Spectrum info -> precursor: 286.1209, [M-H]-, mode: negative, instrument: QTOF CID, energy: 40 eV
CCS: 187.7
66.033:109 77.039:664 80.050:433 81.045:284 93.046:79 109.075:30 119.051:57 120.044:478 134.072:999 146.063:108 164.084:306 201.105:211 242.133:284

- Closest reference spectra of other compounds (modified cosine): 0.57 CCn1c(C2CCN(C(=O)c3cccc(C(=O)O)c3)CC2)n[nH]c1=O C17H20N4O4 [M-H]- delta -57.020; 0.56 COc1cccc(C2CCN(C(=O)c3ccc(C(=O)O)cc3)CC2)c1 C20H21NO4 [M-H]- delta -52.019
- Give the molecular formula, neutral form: C15H17N3O3
- Enter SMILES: Cn1cc(CCCNC(=O)c2cccc(C(=O)O)c2)cn1
- Library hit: 3-{[3-(1-methyl-1H-pyrazol-4-yl)propyl]carbamoyl}benzoic acid
